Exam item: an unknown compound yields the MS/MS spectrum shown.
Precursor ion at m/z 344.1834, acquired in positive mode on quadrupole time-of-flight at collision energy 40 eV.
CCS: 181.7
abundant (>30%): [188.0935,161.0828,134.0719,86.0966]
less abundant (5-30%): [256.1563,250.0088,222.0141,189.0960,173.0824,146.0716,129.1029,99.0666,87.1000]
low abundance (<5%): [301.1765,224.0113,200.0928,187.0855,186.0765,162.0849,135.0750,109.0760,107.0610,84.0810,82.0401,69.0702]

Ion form [M+H]+; neutral M computed as 344.1834 - 1.0073 = 343.1761.
10 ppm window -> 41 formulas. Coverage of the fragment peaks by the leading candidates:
C16H21N7O2 +1.3 ppm, 93%
C13H22FN7O3 -2.0 ppm, 90%
C16H26FN3O2S +9.2 ppm, 89%
Rather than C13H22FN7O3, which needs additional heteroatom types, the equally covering C16H21N7O2 is selected (+1.3 ppm, RDBE 10).
Fragment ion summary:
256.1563 C14H18N5+, loss of C2H4N2O2
188.0935 C9H10N5+, loss of C7H12N2O2
161.0828 C8H9N4+, loss of C8H13N3O2
146.0716 C8H8N3+, loss of C8H14N4O2
134.0719 C7H8N3+, loss of C9H14N4O2
129.1029 C6H13N2O+, loss of C10H9N5O
99.0666 C3H7N4+, loss of C13H15N3O2
86.0966 C5H12N+, loss of C11H10N6O2
84.0810 C5H10N+, loss of C11H12N6O2
Fragment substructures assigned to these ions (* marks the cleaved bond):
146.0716 *c1cnn2c(C)cc(C)nc12
129.1029 *C(CCCC)NC(N)=O
86.0966 *NC(*)CCCC
84.0810 *NC(*)CCCC
The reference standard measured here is [1-(3-{5,7-dimethylpyrazolo[1,5-a]pyrimidin-3-yl}-1,2,4-oxadiazol-5-yl)pentyl]urea, C16H21N7O2, CCCCC(NC(N)=O)c1nc(-c2cnn3c(C)cc(C)nc23)no1.
